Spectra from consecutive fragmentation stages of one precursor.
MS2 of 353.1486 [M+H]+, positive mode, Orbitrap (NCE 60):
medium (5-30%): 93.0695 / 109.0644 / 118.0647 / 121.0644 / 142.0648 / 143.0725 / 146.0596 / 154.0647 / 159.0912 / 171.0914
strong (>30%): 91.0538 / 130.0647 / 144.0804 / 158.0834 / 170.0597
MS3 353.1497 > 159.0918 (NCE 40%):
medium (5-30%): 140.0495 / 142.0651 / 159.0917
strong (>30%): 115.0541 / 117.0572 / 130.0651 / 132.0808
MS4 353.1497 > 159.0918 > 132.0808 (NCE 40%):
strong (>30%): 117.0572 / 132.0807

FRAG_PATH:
C20H21N2O4+ -(C10H10O4)-> C10H11N2+ -(CHN)-> C9H10N+
{"formula": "C20H20N2O4", "name": "3-indol-3-yl-2-[2-(2-methylphenoxy)acetylamino]propanoic acid", "smiles": "Cc1ccccc1OCC(=O)NC(Cc1c[nH]c2ccccc12)C(=O)O"}
